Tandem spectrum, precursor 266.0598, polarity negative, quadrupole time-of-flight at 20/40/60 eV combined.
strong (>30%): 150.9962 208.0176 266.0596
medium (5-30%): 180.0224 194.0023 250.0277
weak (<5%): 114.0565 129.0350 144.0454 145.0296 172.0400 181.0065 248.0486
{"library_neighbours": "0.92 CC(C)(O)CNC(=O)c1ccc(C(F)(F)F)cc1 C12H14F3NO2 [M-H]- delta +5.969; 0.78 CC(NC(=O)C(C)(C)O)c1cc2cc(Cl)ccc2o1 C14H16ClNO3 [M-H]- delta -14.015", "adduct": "[M-H]-", "neutral_mass": "267.0662", "formula": "C13H14ClNO3", "smiles": "CC(C)(O)CNC(=O)c1ccc(Cl)c2occc12"}
